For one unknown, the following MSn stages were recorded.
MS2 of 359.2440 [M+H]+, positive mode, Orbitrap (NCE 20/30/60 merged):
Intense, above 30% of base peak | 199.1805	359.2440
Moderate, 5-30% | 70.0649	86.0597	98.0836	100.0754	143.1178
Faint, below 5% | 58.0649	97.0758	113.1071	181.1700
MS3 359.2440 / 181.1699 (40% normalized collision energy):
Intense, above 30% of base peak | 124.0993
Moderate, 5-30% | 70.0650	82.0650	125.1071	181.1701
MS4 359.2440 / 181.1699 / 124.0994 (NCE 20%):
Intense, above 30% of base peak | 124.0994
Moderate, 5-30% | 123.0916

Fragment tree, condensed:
C20H31N4O2+, minus C9H10N2O2 gives C11H21N2+, minus C4H9 gives C7H12N2+
Give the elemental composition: C20H30N4O2. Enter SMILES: Cc1ccc(-c2noc(CN3CCN(CC(O)C(C)(C)C)CC3)n2)cc1.
